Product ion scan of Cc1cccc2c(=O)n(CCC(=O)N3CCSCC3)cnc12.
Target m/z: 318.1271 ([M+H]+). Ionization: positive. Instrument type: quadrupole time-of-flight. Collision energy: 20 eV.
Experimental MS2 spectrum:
msms <- data.frame(mz = c(215.082, 318.128, 158.064, 161.072, 104.053, 160.060),
  intensity = c(1.00, 0.94, 0.61, 0.13, 0.03, 0.03))
